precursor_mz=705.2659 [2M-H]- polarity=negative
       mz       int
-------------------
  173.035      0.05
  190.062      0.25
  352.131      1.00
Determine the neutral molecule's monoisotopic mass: 353.1376
Formula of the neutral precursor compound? C19H19N3O4
Major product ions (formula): 352.131 C19H18N3O4-, 190.062 C9H8N3O2-, 173.035 C9H5N2O2-
What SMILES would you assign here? Cc1ccccc1C(CC(=O)O)NC(=O)Cn1c(=O)[nH]c2ccccc21
Which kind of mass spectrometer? Bruker timsTOF Pro 2
Energy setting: 40 eV
Collision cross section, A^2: 250.6
